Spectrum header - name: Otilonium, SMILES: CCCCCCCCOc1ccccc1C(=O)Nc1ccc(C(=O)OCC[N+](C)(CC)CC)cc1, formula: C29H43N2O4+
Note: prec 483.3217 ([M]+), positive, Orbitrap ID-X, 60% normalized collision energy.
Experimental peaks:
strong (>30%): 121.0282 165.0548 107.0489
medium (5-30%): 119.0490 69.0696 55.0540 131.0489 145.0648 164.0707 91.0539 123.0439 135.0439 233.1543 97.1009 190.0500
weak (<5%): 283.0846 215.1439 133.0647 396.2184 163.0627
